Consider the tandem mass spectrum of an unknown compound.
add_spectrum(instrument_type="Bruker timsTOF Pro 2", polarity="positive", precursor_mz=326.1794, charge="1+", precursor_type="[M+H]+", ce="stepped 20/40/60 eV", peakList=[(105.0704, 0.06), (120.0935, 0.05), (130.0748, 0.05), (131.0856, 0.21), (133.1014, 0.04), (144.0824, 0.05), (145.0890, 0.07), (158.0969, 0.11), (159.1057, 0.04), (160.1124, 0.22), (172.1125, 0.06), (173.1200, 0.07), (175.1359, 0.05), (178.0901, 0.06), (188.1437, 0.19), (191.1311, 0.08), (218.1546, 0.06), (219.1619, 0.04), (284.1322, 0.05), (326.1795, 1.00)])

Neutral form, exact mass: 325.1712. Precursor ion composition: C17H28NO3S+. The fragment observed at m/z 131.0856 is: C10H11+. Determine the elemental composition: C17H27NO3S. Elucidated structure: Cc1ccc(C2CN(CCS(=O)(=O)C(C)C)CCO2)c(C)c1.
